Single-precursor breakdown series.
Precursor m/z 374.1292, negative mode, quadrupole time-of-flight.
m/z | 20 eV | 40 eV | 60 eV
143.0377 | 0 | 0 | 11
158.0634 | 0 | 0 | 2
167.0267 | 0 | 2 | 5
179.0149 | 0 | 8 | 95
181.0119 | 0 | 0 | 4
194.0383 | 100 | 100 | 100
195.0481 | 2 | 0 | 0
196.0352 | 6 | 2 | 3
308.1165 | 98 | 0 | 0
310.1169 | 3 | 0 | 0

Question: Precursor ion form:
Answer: [M+HCOO]-
Question: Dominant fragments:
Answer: 308.1165 C15H19ClN3O2-, 194.0383 C10H9ClNO-
Question: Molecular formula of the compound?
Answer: C15H21ClFN3O2
Question: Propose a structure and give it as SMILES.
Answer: CN(C)C(=O)NCCNC(=O)C(C)(C)c1ccc(Cl)cc1F
